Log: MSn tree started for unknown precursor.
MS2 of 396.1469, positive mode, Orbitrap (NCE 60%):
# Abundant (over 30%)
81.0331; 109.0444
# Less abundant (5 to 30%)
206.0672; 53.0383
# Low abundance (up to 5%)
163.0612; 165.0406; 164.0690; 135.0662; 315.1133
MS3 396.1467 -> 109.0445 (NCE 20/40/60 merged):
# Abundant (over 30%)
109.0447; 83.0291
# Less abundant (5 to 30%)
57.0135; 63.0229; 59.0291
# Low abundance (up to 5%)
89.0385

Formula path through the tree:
C20H19FN5O3+ -(C13H13N5O3)-> C7H6F+
ADDUCT: [M+H]+
FORMULA: C20H18FN5O3
SMILES: Cn1c(=O)n(Cc2ccccc2F)c(=O)c2c1nc1n2CCN1Cc1ccco1
